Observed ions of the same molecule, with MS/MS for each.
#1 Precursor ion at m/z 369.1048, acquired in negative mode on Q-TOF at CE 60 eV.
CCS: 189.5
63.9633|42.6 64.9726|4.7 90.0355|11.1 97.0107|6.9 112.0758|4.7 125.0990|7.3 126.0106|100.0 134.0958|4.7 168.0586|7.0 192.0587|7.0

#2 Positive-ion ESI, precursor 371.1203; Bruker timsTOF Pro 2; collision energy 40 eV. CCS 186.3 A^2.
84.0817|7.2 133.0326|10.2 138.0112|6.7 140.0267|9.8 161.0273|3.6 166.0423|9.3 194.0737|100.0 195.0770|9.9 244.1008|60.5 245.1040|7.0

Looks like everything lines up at 370.1121 from 369.1048 as [M-H]-; 370.1130 from 371.1203 as [M+H]+ neutral.
{"formula": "C17H23ClN2O3S", "fragments": "from the [M+H]+ precursor, 244.1008 C11H18NO3S+, 194.0737 C11H13ClN+, 166.0423 C9H9ClN+, 140.0267 C7H7ClN+, 133.0326 C5H9O2S+", "smiles": "O=C(NC1CCCN(c2ccccc2Cl)C1)C1CCS(=O)(=O)CC1"}
